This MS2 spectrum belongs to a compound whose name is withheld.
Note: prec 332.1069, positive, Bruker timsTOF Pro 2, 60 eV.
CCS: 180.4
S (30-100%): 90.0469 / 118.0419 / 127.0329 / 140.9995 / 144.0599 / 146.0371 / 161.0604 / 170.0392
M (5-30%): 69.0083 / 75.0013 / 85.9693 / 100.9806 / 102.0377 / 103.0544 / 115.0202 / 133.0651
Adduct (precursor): [M+H]+
Monoisotopic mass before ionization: 331.0991
Precursor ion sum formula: C16H18N3O3S+
Label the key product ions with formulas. 170.0392 C6H8N3OS+; 161.0604 C10H9O2+; 144.0599 C5H10N3S+; 133.0651 C9H9O+; 127.0329 C5H7N2S+; 103.0544 C8H7+; 90.0469 C7H6+
Q: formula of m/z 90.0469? C7H6+
Fragment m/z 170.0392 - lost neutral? C10H10O2
MolecularFormula: C16H17N3O3S
double_bond_equivalents: 10
Which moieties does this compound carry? amide, methoxy, benzene ring, furan
Structural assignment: CCCc1nnc(NC(=O)Cc2coc3ccc(OC)cc23)s1
